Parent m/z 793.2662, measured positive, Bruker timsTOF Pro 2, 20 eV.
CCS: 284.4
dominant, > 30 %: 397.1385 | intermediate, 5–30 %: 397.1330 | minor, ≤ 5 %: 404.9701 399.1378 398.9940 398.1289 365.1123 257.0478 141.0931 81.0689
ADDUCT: [2M+H]+
FORMULA: C19H19F3N2O4
SMILES: COC(=O)C1CCC(NC(=O)c2cc(-c3ccccc3C(F)(F)F)on2)CC1
